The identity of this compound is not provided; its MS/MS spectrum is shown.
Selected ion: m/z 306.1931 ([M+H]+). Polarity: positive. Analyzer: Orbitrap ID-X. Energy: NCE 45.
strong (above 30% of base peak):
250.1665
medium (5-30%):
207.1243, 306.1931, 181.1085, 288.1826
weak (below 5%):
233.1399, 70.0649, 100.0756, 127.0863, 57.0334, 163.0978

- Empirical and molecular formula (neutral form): C15H23N5O2
- Structure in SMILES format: CCC(=O)N1CCN(c2cc(N3CCOCC3)cnn2)CC1
